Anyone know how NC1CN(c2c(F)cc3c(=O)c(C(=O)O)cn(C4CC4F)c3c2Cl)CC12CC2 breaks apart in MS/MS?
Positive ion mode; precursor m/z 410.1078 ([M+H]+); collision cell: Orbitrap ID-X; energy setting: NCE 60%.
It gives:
Tall: 290.0615, 262.0662, 234.0112, 221.9987, 206.0164, 199.0423, 194.0037, 190.0459, 59.0288 [C3H4F+]. Medium: 247.0428, 225.0456, 191.0537.
